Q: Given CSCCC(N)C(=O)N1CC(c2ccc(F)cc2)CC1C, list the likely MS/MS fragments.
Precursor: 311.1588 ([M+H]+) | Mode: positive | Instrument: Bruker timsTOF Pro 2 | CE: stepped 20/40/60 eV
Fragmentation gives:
61.0108:3 <C2H5S+>; 104.0532:80 <C4H10NS+>; 109.0449:20 <C7H6F+>; 115.0539:2 <C9H7+>; 118.0654:5 <C8H8N+>
121.0465:2; 123.0608:3 <C8H8F+>; 135.0612:9 <C9H8F+>; 138.0719:13 <C8H9FN+>; 163.0916:15 <C11H12F+>
178.1030:10 <C11H13FN+>; 180.1191:100 <C11H15FN+>; 207.1306:2 <C12H16FN2+>; 235.1258:2 <C13H19N2S+>; 263.1563:53 <C15H20FN2O+>
311.1601:32 <C16H24FN2OS+>
Ion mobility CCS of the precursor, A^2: 179.8
